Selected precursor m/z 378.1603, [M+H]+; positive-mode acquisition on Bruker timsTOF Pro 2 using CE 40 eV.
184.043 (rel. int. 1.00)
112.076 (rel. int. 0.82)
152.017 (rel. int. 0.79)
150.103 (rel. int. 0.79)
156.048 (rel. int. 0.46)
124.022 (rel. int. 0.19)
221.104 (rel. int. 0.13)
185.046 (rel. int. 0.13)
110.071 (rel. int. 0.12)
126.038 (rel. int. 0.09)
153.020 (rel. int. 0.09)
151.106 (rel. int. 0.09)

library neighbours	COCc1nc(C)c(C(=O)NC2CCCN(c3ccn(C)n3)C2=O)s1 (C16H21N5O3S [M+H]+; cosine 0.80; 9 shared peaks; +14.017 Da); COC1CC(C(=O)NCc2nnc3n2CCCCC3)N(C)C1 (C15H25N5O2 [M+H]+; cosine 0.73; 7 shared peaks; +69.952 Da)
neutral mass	377.1522
formula	C17H23N5O3S
fragments	184.043 C8H10NO2S+; 152.017 C7H6NOS+; 150.103 C8H12N3+
smiles	COC(C)c1nc(C)c(C(=O)NC2CCCN(c3ccn(C)n3)C2=O)s1
